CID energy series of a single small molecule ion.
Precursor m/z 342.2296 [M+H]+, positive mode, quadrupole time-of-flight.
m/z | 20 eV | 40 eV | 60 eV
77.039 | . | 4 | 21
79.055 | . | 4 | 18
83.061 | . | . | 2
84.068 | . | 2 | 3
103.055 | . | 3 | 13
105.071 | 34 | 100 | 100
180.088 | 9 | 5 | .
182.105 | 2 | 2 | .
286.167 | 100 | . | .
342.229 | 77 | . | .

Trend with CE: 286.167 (C15H20N5O+) dominant early, 105.071 (C8H9+) dominant late.
Q: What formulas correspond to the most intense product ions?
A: 286.167 C15H20N5O+; 105.071 C8H9+; 103.055 C8H7+; 79.055 C6H7+; 77.039 C6H5+
Q: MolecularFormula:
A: C19H27N5O
Q: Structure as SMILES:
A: Cc1ccccc1CN1CCN(C(=O)c2ncn(C(C)(C)C)n2)CC1
Q: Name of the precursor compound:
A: 1-(1-tert-butyl-1H-1,2,4-triazole-3-carbonyl)-4-[(2-methylphenyl)methyl]piperazine
